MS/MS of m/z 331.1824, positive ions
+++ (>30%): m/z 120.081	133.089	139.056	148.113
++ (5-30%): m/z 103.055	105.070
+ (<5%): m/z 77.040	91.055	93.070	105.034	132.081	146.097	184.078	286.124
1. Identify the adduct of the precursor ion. [M+H]+
2. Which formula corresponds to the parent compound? C19H23FN2O2
3. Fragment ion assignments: 139.056 C8H8FO+; 133.089 C9H11N+; 132.081 C9H10N+; 120.081 C8H10N+; 105.070 C8H9+
4. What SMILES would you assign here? COc1ccc(CC(=O)NC(CN(C)C)c2ccccc2)cc1F
5. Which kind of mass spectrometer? Bruker timsTOF Pro 2
6. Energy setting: 40 eV
7. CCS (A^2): 179.3
